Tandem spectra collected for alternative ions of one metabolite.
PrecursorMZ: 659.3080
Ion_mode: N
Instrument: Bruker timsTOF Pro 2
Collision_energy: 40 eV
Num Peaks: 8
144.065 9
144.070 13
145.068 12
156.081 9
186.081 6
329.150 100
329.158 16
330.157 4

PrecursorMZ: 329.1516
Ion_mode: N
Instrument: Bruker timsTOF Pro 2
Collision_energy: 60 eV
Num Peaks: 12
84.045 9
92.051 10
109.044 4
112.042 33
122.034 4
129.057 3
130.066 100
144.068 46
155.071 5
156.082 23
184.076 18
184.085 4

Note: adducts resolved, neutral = 330.1576 from 659.3080 as [2M-H]-, 330.1589 from 329.1516 as [M-H]-.
Anyone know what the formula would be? C18H22N2O4
Main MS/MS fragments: from the [2M-H]- precursor, 329.150 C18H21N2O4-, 186.081 C11H10N2O-, 156.081 C11H10N-, 144.065 C6H10NO3-
Top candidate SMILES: COC1CC(C(=O)O)N(C(=O)CCc2c[nH]c3c(C)cccc23)C1
